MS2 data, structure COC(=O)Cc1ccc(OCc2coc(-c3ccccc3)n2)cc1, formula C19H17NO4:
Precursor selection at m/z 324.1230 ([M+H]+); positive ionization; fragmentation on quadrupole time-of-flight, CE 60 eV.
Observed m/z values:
above 30% of base peak: 103.0547 [C8H7+] | 5-30%: 130.0657 [C9H8N+] 77.0386 [C6H5+] | below 5%: 104.0496 102.0467 [C8H6+]
